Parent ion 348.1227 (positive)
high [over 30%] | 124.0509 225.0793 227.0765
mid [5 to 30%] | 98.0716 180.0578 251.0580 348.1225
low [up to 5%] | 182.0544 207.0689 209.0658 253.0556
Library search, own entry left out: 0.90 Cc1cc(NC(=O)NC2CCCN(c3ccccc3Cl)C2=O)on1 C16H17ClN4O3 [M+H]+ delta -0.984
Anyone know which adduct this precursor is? [M+H]+
Formula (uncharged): C16H18ClN5O2
Best-matching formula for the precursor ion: C16H19ClN5O2+
What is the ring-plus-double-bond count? 10
Elucidated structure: C1CC(NC(=O)Nc2ccn(C)n2)C(=O)N(c2ccccc2Cl)C1
Instrument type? Bruker timsTOF Pro 2
Which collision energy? 20 eV
CCS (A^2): 177.9
